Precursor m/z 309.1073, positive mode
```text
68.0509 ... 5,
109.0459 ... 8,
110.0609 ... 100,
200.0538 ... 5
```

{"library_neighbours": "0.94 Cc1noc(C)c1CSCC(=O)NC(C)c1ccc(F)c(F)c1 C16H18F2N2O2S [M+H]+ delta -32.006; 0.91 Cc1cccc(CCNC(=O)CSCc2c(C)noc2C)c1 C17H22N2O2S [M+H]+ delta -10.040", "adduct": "[M+H]+", "neutral_mass": "308.0995", "formula": "C15H17FN2O2S", "diagnostic_ions": "109.0459 = fluorobenzyl", "smiles": "O=C(CSCc1c(C)noc1C)NCc1ccc(F)cc1", "instrument": "Bruker timsTOF Pro 2", "collision_energy": "20/40/60 eV combined", "ccs": "161.0"}
